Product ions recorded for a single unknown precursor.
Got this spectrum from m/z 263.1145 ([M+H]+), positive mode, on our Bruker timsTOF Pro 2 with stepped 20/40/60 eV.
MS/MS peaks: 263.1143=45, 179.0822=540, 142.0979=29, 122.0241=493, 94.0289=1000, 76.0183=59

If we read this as [M+H]+, the neutral should be 263.1145 - 1.0073 = 262.1072 Da.
Exam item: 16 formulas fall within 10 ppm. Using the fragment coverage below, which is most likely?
C9H15FN4O4 -1.9 ppm, 74%
C12H14N4O3 +2.4 ppm, 100%
C7H15ClN8O +5.7 ppm, 97%
Tie-break: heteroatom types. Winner C12H14N4O3 (+2.4 ppm, RDBE 8); runner-up C7H15ClN8O needs more element kinds.
Diagnostic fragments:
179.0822 C9H11N2O2+, loss of C3H4N2O
122.0241 C6H4NO2+, loss of C6H11N3O
94.0289 C5H4NO+, loss of C7H11N3O2
76.0183 C5H2N+, loss of C7H13N3O3
Proposed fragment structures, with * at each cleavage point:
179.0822 *C(C)N(C)C(=O)c1ccc(O)cn1
122.0241 *C(=O)c1ccc(O)cn1
94.0289 *c1ccc(O)cn1
76.0183 *c1ccc(*)nc1
Structure: CC(c1nc(C)no1)N(C)C(=O)c1ccc(O)cn1 (C12H14N4O3).
